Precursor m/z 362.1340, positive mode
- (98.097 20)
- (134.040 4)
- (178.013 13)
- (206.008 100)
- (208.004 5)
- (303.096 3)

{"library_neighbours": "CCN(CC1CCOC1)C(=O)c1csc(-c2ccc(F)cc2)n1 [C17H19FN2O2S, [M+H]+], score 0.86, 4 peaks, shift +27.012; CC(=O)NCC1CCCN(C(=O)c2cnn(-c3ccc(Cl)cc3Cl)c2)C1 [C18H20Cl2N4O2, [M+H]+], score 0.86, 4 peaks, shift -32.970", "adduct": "[M+H]+", "neutral_mass": "361.1260", "formula": "C18H20FN3O2S", "groups": "amide, benzene ring, piperidine, thiazole, aryl fluoride", "smiles": "C(NC(C)=O)C1CCN(C(=O)c2csc(-c3ccc(F)cc3)n2)CC1", "instrument": "Bruker timsTOF Pro 2", "collision_energy": "40 eV", "ccs": "180.5"}
